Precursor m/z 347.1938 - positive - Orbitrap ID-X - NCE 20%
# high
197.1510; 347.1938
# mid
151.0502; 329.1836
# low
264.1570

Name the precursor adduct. [M+H]+. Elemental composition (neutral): C15H22N8O2. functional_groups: amide, pyrimidine. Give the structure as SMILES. Cc1cc(=O)n(CC(=O)NCc2nc(N(C)C)nc(N(C)C)n2)cn1.
